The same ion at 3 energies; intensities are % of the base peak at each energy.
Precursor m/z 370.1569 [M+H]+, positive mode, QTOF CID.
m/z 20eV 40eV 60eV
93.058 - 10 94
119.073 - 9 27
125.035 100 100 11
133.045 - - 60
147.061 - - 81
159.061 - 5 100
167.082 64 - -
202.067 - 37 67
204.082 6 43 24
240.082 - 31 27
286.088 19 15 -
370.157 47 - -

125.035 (C5H5N2O2+) dominates at low energy and 159.061 (C11H8F+) at high energy.
FRAGMENTS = 240.082 C15H11FNO+; 204.082 C12H11FNO+; 202.067 C12H9FNO+; 167.082 C8H11N2O2+; 159.061 C11H8F+; 125.035 C5H5N2O2+; 119.073 C8H9N+; 93.058 C6H7N+
FORMULA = C20H20FN3O3
SMILES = CC(C)c1noc(CCC(=O)Nc2ccc(Oc3cccc(F)c3)cc2)n1
